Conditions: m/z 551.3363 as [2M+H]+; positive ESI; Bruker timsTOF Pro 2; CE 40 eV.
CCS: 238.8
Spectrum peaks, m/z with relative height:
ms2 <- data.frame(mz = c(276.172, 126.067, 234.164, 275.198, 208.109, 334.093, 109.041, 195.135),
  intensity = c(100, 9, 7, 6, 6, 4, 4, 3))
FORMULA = C15H21N3O2
SMILES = C1CCC1CN1CC(c2noc(C3CCC3)n2)CC1=O
